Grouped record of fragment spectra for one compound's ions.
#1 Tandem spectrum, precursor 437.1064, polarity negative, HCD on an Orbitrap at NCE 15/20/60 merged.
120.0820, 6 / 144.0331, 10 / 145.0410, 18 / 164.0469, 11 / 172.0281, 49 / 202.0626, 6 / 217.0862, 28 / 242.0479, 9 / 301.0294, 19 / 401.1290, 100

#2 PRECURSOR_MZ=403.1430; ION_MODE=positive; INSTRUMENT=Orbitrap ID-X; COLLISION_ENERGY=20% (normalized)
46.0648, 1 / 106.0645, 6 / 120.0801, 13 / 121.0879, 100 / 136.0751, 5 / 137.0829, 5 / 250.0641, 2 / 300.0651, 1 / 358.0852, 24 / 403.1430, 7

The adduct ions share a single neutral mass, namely 402.1370 from 437.1064 as [M+Cl]-, 402.1357 from 403.1430 as [M+H]+.
{"formula": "C19H22N4O4S", "fragments": "from the [M+H]+ precursor, 358.0852 C17H16N3O4S+, 121.0879 C8H11N+, 120.0801 C8H10N+, 106.0645 C7H8N+", "smiles": "O=C(c1cn[nH]c1-c1cc(S(=O)(=O)N(CC)c2ccccc2)c(C)o1)N(C)C", "name": "5-{4-[ETHYL(PHENYL)SULFAMOYL]-5-METHYLFURAN-2-YL}-N,N-DIMETHYL-1H-PYRAZOLE-4-CARBOXAMIDE"}
